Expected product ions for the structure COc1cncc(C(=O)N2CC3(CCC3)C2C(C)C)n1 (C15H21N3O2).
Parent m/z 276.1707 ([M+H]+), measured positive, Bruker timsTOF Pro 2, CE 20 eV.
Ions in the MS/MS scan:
81.0701=289
95.0860=50
109.0399=367
123.1171=961
137.0350=761
154.0617=532
166.0614=999
276.1717=362
Collision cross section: 164.7
